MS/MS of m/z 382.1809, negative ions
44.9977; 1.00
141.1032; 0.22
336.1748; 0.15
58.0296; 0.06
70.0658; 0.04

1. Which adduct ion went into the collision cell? [M+HCOO]-
2. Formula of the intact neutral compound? C17H27N3O2S
3. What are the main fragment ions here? 336.1748 C17H26N3O2S-, 141.1032 C7H13N2O-, 70.0658 C4H8N-, 58.0296 C2H4NO-
4. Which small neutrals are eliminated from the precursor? CH2O2 (formic acid from the adduct) to 336.1748
5. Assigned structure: N1(C(C)=O)CCCN(C(=O)NC(CC(C)C)c2cccs2)CC1
6. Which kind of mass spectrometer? Orbitrap ID-X, MSn scans merged into one pseudo-MS2
7. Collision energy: stepped or merged NCE 15/20/40/60
